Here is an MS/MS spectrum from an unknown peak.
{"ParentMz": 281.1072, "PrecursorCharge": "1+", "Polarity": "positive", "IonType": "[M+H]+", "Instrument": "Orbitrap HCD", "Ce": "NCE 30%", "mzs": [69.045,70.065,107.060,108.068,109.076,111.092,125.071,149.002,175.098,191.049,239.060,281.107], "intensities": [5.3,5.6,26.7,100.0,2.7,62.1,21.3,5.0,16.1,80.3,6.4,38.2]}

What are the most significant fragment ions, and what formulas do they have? 239.060 C9H11N4O2S+, 111.092 C6H11N2+, 108.068 C6H8N2+, 107.060 C6H7N2+, 69.045 C3H5N2+. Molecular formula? C12H16N4O2S. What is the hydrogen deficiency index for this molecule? 7. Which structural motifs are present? aniline nitrogen; sulfonamide; pyridine; imidazole. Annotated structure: CC(C)n1cnc(S(=O)(=O)N(C)c2cccnc2)c1.
